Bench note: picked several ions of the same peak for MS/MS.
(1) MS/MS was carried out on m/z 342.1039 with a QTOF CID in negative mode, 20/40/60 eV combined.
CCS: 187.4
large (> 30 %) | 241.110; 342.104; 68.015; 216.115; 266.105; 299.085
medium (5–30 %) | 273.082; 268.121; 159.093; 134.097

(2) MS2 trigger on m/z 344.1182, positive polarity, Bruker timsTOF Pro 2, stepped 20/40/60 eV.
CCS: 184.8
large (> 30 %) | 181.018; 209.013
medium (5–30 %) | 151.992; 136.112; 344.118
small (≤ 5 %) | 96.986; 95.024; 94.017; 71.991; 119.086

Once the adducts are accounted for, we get 343.1112 from 342.1039 as [M-H]-, 343.1109 from 344.1182 as [M+H]+.
Formula	C16H17N5O2S
Fragments	from the [M+H]+ precursor, 209.013 C7H5N4O2S+; 181.018 C6H5N4OS+; 151.992 C5H2N3OS+; 136.112 C9H14N+; 96.986 C3HN2S+
Name	2-{[5-(1,2-oxazol-3-yl)-1,3,4-thiadiazol-2-yl]amino}-N-(2,4,6-trimethylphenyl)acetamide
Smiles	Cc1cc(C)c(NC(=O)CNc2nnc(-c3ccon3)s2)c(C)c1
